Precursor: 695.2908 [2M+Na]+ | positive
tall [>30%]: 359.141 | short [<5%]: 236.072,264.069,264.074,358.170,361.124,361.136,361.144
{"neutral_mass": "336.1508", "formula": "C17H24N2O3S", "precursor_ion": "C34H48N4NaO6S2+", "smiles": "COc1ccc(CC(=O)N2CSCC2C(=O)N(C)C(C)C)cc1", "name": "3-[2-(4-methoxyphenyl)acetyl]-N-methyl-N-(propan-2-yl)-1,3-thiazolidine-4-carboxamide", "instrument": "Bruker timsTOF Pro 2", "collision_energy": "40 eV", "ccs": "250.0"}
